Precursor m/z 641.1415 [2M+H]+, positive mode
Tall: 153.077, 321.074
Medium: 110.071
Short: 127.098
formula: C10H11F3N6OS
rdbe: 7
groups: urea, thiazole, trifluoromethyl
smiles: Cc1nnc(CNC(=O)Nc2nc(C(F)(F)F)cs2)n1C
name: 3-[(4,5-dimethyl-4H-1,2,4-triazol-3-yl)methyl]-1-[4-(trifluoromethyl)-1,3-thiazol-2-yl]urea
instrument: Bruker timsTOF Pro 2
collision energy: stepped 20/40/60 eV
ccs: 231.4
